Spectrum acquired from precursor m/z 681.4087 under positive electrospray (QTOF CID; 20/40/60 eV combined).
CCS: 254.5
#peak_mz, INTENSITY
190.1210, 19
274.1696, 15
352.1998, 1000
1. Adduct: [2M+Na]+
2. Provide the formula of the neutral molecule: C19H27N3O2
3. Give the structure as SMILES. C12CCCN(C(=O)NC(C)c3ccccc3N3CCOCC3)C1C2
